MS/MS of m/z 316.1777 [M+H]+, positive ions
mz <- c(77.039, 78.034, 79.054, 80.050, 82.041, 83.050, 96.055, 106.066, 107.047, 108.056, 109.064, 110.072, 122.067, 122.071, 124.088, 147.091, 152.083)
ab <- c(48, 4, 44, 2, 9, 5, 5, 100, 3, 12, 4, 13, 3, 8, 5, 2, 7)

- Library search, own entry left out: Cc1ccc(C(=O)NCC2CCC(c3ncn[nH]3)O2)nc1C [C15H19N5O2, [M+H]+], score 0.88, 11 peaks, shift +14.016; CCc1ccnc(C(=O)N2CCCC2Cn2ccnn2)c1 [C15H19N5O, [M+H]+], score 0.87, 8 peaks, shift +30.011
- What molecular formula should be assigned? C16H21N5O2
- Calculated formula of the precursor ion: C16H22N5O2+
- Top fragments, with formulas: 152.083 C7H10N3O+, 122.071 C6H8N3+, 110.072 C5H8N3+, 108.056 C5H6N3+, 106.066 C7H8N+, 96.055 C4H6N3+, 82.041 C3H4N3+, 77.039 C6H5+
- In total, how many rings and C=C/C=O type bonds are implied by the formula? 9
- Substructure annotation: amide, pyridine
- Assigned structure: Cc1ccc(C(=O)N(C)CC2OCCC2c2ncn[nH]2)nc1C
- Instrument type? Bruker timsTOF Pro 2
- Energy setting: 60 eV
- CCS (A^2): 168.5
